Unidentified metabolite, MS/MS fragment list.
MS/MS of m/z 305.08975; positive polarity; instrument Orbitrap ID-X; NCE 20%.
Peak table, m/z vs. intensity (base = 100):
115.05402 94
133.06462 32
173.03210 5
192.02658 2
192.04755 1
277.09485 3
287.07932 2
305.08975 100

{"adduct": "[M+H]+", "formula": "C16H11F3N2O", "smiles": "FC(F)(F)c1ccc(C2=NC3c4ccccc4CC3O2)nc1"}
